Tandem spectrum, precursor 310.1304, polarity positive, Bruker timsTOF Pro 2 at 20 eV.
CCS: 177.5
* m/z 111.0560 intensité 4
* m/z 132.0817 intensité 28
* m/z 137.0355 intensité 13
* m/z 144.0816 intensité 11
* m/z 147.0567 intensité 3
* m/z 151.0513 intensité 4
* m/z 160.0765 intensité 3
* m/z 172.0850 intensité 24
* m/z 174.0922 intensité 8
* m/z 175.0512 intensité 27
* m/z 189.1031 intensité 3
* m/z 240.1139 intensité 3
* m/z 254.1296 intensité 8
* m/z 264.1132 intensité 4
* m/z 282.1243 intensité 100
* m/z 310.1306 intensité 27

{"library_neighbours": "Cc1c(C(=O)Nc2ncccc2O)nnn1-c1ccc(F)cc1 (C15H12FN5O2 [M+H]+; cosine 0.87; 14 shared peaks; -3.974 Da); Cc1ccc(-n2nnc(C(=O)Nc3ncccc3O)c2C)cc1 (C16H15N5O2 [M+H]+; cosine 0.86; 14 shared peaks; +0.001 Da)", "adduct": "[M+H]+", "neutral_mass": "309.1226", "formula": "C16H15N5O2", "smiles": "Cc1cccc(-n2nnc(C(=O)Nc3ncccc3O)c2C)c1"}
